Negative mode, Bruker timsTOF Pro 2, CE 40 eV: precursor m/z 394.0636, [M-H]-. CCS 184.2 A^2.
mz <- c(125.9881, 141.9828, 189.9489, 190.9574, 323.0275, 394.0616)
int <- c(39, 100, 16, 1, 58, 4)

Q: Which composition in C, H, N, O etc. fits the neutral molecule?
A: C17H18ClN3O4S
Q: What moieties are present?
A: phenol, aniline nitrogen, sulfonamide, urea, benzene ring, aryl chloride
Q: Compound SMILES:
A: CCNC(=O)N1CCc2ccc(NS(=O)(=O)c3cccc(Cl)c3O)cc21
Q: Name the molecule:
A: 6-(3-chloro-2-hydroxybenzenesulfonamido)-N-ethyl-2,3-dihydro-1H-indole-1-carboxamide
